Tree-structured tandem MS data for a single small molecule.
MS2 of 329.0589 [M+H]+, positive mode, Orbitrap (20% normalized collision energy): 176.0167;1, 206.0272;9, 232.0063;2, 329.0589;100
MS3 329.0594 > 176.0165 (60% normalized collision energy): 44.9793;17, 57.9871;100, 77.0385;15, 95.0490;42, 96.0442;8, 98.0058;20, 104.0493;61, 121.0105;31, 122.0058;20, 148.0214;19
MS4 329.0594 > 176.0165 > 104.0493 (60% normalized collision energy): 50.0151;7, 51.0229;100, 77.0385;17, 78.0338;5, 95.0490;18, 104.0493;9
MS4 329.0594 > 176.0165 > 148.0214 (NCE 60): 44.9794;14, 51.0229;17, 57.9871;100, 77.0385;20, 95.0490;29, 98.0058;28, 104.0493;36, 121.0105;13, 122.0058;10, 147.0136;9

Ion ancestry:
C16H13N2O4S+ -(C7H7NO3)-> C9H6NOS+ -(CO)-> C8H6NS+
formula	C16H12N2O4S
smiles	O=C(NCc1ccoc1)c1cnc(-c2ccc3c(c2)OCO3)s1
